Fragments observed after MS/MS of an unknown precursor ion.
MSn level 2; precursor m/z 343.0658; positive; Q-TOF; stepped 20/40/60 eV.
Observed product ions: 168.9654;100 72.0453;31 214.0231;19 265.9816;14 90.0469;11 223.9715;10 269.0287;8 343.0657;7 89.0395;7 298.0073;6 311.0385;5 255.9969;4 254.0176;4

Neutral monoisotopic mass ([M+H]+): 343.0658 - 1.0073 = 342.0585 Da
Allowing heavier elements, C14H19BrN2O3 fits at +1.8 ppm (RDBE 6).
Sub-formulas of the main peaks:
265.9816 C11H9BrNO2+, loss of C3H11NO
214.0231 C9H13BrN+, loss of C5H7NO3
168.9654 C7H6Br+, loss of C7H14N2O3
90.0469 C7H6+, loss of C7H14BrN2O3
72.0453 C3H6NO+, loss of C11H14BrNO2
Substructures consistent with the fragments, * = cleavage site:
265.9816 *C(=O)CCN(Cc1cccc(Br)c1)C(*)=O
214.0231 *CCN(*)Cc1cccc(Br)c1
168.9654 *Cc1cccc(Br)c1
90.0469 *Cc1cccc(*)c1
Hence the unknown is COC(=O)CCN(Cc1cccc(Br)c1)C(=O)N(C)C, corresponding to C14H19BrN2O3.
